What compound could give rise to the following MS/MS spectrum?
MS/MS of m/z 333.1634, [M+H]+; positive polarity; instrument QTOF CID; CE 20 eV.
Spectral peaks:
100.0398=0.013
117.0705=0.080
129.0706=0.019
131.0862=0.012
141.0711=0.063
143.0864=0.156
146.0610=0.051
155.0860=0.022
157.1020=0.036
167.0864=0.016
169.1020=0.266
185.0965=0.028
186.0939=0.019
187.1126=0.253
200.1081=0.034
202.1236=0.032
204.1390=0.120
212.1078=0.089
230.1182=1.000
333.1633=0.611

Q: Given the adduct [M+H]+, what is the neutral mass? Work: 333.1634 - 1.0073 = 332.1561 Da.
Formula: C18H24N2O2S, +0.8 ppm, RDBE 8 (one of 51 candidates at 10 ppm).
Interpretation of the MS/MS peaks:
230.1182 C14H16NO2+, loss of C4H9NS
212.1078 C14H14NO+, loss of C4H11NOS
204.1390 C13H18NO+, loss of C5H7NOS
187.1126 C13H15O+, loss of C5H10N2OS
169.1020 C13H13+, loss of C5H12N2O2S
146.0610 C9H8NO+, loss of C9H17NOS
143.0864 C11H11+, loss of C7H14N2O2S
141.0711 C11H9+, loss of C7H16N2O2S
117.0705 C9H9+, loss of C9H16N2O2S
Structural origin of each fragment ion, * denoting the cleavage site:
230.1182 *C(=O)N1CC(c2ccccc2)C2COCCC21
204.1390 *N1CC(c2ccccc2)C2COCCC21
187.1126 *CC(c1ccccc1)C1COCCC1*
The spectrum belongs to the C18H24N2O2S compound O=C(NC1CCSC1)N1CC(c2ccccc2)C2COCCC21.
